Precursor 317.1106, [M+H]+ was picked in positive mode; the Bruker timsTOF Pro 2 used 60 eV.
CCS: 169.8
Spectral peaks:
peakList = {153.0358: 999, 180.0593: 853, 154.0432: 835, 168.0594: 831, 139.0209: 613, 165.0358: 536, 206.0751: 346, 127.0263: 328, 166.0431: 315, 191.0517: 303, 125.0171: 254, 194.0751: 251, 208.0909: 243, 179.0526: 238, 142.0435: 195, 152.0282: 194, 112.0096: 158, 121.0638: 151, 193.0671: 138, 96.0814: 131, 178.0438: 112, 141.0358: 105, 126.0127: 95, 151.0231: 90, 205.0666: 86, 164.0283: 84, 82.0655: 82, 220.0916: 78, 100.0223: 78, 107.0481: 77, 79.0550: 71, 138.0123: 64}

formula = C12H20N4O2S2
smiles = CSc1cnc(N2CCCC(CNS(C)(=O)=O)C2)nc1
name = N-({1-[5-(methylsulfanyl)pyrimidin-2-yl]piperidin-3-yl}methyl)methanesulfonamide
